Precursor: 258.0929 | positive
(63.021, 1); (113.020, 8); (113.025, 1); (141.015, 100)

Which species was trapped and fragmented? [M+H]+
Candidate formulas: C9H18Cl2FN3 (-2.2 ppm), C12H13F2NO3 (-2.8 ppm), C7H19N3O3S2 (-4.5 ppm), C8H9F2N7O (+7.6 ppm), C10H15N3O3S (+8.6 ppm); 20 CHNOPSFCl formulas within 10 ppm
Which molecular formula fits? C12H13F2NO3
Can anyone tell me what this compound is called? (2S)-2-[(2,6-difluorophenyl)formamido]-3-methylbutanoic acid
Candidate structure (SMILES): CC(C)C(NC(=O)c1c(F)cccc1F)C(=O)O
Instrument: Bruker timsTOF Pro 2
Which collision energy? 40 eV
Collision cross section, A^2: 148.8
